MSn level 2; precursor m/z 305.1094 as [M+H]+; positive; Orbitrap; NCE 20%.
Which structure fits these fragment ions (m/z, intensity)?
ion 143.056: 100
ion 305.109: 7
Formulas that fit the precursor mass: C10H16N4O7 (+0.7 ppm), C12H23Cl2FO3 (+4.3 ppm), C19H16N2S (-4.3 ppm); 27 CHNOPSFCl formulas within 5 ppm. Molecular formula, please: C10H16N4O7. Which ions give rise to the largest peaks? 143.056 C4H7N4O2+. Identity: Vicine. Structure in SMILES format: Nc1nc(=O)c(OC2OC(CO)C(O)C(O)C2O)c(N)[nH]1.
